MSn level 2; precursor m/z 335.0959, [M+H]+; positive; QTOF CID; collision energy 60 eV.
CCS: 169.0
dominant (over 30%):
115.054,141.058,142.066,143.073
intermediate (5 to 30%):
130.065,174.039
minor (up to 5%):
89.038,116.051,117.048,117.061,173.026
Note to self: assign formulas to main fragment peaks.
143.073 C10H9N+, 142.066 C10H8N+, 141.058 C10H7N+
MolecularFormula:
C18H14N4OS
SMILES:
Oc1ccccc1-c1nnc(SCc2ccc3ncccc3c2)[nH]1
